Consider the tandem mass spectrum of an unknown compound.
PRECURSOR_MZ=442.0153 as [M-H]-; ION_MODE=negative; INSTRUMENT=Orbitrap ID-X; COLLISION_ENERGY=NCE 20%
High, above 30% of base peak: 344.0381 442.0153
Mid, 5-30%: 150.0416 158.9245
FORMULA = C10H15N5O11P2
CLASS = Nucleosides, nucleotides, and analogues > Purine nucleotides > Purine ribonucleotides
GROUPS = alcohol, phosphate, imidazole, pyrimidine
SMILES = Nc1nc(=O)c2ncn(C3OC(COP(=O)(O)OP(=O)(O)O)C(O)C3O)c2[nH]1
NAME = Guanosine Diphosphate
MAIN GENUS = Homo
